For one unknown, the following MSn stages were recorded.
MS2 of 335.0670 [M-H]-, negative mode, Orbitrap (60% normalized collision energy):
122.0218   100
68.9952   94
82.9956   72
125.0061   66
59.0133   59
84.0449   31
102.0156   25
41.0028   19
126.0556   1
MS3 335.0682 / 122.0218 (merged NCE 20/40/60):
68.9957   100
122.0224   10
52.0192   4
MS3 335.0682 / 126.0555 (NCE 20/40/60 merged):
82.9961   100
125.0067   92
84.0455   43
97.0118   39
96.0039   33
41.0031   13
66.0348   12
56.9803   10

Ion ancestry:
C13H14F3N2O3S-, minus C9H11NO3S gives C4H3F3N-
C13H14F3N2O3S-, minus C7H6F3NOS gives C6H8NO2-
{"formula": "C13H15F3N2O3S", "smiles": "O=C(CC(=O)N1CCOC(c2cccs2)C1)NCC(F)(F)F"}
